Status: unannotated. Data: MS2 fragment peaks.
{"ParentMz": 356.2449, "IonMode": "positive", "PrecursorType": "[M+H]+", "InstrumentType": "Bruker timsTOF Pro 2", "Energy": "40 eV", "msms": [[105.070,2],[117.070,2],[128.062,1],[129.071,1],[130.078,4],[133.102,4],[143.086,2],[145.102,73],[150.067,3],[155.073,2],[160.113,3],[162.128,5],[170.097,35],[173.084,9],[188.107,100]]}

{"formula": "C20H29N5O", "groups": "tertiary amine; urea; benzene ring; pyrazole", "smiles": "Cc1cc(C)c2c(c1)CN(C(=O)NCC(c1cnn(C)c1)N(C)C)CC2"}
